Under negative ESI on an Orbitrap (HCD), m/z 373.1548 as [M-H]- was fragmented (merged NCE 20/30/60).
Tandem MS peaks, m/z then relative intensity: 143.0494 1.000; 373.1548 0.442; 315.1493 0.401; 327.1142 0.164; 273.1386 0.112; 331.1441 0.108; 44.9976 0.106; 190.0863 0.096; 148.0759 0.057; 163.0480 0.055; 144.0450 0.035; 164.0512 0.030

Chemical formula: C23H22N2O3
Parent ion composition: C23H21N2O3-
Q: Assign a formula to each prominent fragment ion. 327.1142 C21H15N2O2-, 315.1493 C21H19N2O-, 143.0494 C10H7O-
Equivalents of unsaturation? 14
Which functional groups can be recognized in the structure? amide; benzene ring
Structure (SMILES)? CC(=O)N1CCCc2ccc(NC(=O)COc3ccc4ccccc4c3)cc21
